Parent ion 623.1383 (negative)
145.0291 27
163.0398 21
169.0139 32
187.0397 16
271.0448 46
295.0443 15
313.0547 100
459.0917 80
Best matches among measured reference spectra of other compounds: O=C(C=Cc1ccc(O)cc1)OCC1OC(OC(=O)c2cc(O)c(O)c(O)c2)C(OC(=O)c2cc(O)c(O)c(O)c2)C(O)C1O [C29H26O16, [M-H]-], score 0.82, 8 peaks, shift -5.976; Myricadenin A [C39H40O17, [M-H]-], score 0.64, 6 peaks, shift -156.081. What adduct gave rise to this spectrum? [M-H]-. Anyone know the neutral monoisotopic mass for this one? 624.1479. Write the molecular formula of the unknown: C31H28O14. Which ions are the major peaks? 459.0917 C22H19O11-, 313.0547 C13H13O9-, 295.0443 C13H11O8-, 271.0448 C11H11O8-, 187.0397 C11H7O3-, 169.0139 C7H5O5-, 163.0398 C9H7O3-, 145.0291 C9H5O2-. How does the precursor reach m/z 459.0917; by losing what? C9H8O3. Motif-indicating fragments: 169.0139 = gallate; 163.0398 = coumarate. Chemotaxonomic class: Phenylpropanoids and polyketides > Tannins. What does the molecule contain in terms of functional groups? ester, phenol, alcohol, glycoside, benzene ring. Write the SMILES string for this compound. c1(O)ccc(C=CC(=O)OC2C(OC(=O)c3cc(O)c(O)c(O)c3)OC(COC(=O)C=Cc3ccc(O)cc3)C(O)C2O)cc1. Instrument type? Orbitrap ID-X. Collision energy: NCE 30%.
